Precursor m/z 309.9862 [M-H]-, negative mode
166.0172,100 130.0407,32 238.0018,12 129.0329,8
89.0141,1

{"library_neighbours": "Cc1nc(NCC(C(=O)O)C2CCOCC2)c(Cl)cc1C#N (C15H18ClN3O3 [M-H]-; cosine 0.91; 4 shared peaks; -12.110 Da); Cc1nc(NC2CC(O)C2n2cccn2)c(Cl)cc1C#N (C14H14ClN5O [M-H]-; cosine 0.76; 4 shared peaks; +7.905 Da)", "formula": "C11H6ClN3O6", "precursor_ion": "C11H5ClN3O6-", "fragments": "238.0018 C9H5ClN3O3-; 166.0172 C7H5ClN3-; 130.0407 C7H4N3-; 129.0329 C7H3N3-", "groups": "carboxylic acid; amide; nitrile; benzene ring; aryl chloride", "smiles": "N#Cc1cc(NC(=O)C(=O)O)c(Cl)c(NC(=O)C(=O)O)c1", "name": "Lodoxamide", "instrument": "Orbitrap ID-X", "collision_energy": "stepped or merged NCE 15/20/60"}
